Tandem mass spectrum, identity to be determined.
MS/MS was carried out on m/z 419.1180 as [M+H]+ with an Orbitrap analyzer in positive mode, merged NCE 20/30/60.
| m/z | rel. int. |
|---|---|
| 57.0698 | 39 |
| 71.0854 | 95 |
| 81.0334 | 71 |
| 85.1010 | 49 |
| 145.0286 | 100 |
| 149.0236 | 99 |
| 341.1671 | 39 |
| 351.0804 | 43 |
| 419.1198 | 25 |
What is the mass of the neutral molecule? 418.1100
Elemental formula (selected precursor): C22H19N4O3S+
Which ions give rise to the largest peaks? 351.0804 C19H15N2O3S+, 145.0286 C9H5O2+
Fragment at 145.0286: C9H5O2+
The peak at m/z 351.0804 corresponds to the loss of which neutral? C3H4N2
What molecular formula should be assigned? C22H18N4O3S
IHD? 16
What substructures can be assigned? amide, methoxy, benzene ring, furan, pyrazole, thiazole
Molecular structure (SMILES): COc1ccc2nc(N(CCn3cccn3)C(=O)c3cc4ccccc4o3)sc2c1
